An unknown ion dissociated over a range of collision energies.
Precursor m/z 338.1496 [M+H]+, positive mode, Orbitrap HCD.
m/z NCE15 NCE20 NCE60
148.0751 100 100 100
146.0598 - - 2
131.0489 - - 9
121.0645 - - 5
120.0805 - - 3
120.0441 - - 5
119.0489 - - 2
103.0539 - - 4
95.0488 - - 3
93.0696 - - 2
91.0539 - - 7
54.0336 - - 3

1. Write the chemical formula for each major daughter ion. 148.0751 C9H10NO+
2. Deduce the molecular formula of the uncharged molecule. C19H19N3O3
3. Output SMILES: COc1cc(-c2noc(C3NCCOc4ccccc43)n2)ccc1C
